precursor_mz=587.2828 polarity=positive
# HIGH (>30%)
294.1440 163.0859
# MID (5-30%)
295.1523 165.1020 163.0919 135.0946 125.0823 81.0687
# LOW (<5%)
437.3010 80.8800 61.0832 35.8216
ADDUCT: [2M+H]+
FORMULA: C14H19N3O4
FRAGMENTS: 294.1440 C14H20N3O4+, 165.1020 C9H13N2O+, 163.0859 C9H11N2O+
SMILES: Cc1ncc(C(=O)N2CCOC(C(=O)O)C2)c(C(C)C)n1
INSTRUMENT: Bruker timsTOF Pro 2
COLLISION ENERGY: 60 eV
CCS: 230.8
